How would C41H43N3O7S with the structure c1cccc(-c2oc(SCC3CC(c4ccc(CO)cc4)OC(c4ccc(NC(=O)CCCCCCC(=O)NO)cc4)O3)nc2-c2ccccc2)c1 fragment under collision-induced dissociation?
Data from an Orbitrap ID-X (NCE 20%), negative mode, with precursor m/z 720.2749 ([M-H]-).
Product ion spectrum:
m/z 120.0453 I 2; m/z 170.0818 I 2; m/z 236.0708 I 11; m/z 252.0480 I 16; m/z 273.1232 I 2; m/z 291.1340 I 100; m/z 720.2755 I 14
